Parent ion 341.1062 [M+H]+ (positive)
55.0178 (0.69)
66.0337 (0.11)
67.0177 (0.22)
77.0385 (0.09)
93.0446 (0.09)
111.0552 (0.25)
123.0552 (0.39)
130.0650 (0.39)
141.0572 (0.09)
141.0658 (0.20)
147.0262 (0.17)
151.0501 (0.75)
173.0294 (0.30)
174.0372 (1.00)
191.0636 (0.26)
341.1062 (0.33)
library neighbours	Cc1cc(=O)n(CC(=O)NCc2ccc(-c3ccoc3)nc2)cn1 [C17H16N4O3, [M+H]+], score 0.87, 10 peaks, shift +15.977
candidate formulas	C16H18ClFN2O3 (-0.2 ppm), C9H17F5N4O2S (-0.9 ppm), C17H16N4O2S (-1.4 ppm), C19H17ClN2O2 (+3.1 ppm), C14H22F2O3S2 (+3.2 ppm); 43 CHNOPSFCl formulas within 5 ppm
formula	C17H16N4O2S
fragments	191.0636 C10H11N2S+, 174.0372 C10H8NS+, 173.0294 C10H7NS+, 151.0501 C7H7N2O2+, 123.0552 C6H7N2O+, 111.0552 C5H7N2O+, 77.0385 C6H5+, 55.0178 C3H3O+
smiles	Cc1cc(=O)n(CC(=O)NCc2cccnc2-c2cccs2)cn1
instrument	Orbitrap ID-X, MSn scans merged into one pseudo-MS2
collision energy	stepped or merged NCE 20/30/40/60
